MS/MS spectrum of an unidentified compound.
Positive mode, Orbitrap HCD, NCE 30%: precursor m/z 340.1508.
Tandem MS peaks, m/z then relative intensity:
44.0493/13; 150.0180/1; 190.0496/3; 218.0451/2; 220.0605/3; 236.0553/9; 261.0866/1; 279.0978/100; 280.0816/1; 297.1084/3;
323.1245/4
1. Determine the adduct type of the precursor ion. [M+H]+
2. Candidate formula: C15H21N3O6
3. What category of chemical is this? Benzenoids > Benzene and substituted derivatives > Benzoic acids and derivatives
4. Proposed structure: O=C(NCCO)c1cc(C(=O)NCCO)cc(C(=O)NCCO)c1
